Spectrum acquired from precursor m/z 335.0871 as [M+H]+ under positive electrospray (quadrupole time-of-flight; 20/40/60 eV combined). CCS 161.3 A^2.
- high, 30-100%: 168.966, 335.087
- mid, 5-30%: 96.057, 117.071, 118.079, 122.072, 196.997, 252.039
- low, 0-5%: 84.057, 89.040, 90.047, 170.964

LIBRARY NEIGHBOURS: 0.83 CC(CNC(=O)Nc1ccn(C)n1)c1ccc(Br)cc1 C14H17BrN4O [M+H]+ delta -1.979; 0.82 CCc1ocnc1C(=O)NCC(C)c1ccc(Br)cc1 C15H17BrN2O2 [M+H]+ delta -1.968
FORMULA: C15H19BrN4
PRECURSOR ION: C15H20BrN4+
FRAGMENTS: 252.039 C12H15BrN+; 196.997 C9H10Br+; 168.966 C7H6Br+; 122.072 C6H8N3+; 96.057 C4H6N3+
SMILES: CC(Cc1ccc(Br)cc1)NC1CCc2ncnn2C1
